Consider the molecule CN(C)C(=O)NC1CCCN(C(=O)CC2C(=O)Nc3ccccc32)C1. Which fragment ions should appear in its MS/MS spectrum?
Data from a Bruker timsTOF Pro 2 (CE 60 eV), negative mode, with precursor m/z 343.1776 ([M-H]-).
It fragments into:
116.0504 [100]
128.0498 [9]
144.0449 [88]
CCS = 182.4
